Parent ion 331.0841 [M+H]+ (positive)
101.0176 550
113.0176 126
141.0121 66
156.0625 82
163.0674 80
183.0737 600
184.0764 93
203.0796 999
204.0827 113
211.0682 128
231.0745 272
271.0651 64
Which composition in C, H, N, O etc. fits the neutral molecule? C13H13F3N4OS
Which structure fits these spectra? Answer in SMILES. O=C(Cn1nc(C(F)(F)F)c2c1CCCC2)Nc1nccs1
Which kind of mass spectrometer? Bruker timsTOF Pro 2
CE: 40 eV
Collision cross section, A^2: 169.7
